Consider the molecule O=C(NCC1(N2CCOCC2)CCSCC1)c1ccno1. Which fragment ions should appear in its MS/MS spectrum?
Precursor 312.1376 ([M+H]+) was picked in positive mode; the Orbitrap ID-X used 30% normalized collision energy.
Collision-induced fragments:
INTENSE [above 30% of base peak] at m/z 88.0753 113.0415 122.0596 225.0694.
MODERATE [5-30%] at m/z 119.0488 312.1381.
FAINT [below 5%] at m/z 79.0538 125.0341.
